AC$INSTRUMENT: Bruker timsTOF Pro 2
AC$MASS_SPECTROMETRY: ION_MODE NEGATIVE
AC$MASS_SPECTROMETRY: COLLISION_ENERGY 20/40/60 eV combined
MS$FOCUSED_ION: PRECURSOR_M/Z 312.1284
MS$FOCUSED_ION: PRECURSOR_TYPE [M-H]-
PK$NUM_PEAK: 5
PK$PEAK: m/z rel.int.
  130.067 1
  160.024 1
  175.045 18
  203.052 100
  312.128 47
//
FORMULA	C16H19N5S
GROUPS	thioether; benzene ring; imidazole
SMILES	CCc1ccc(-c2nnc(SCc3nccn3CC)[nH]2)cc1
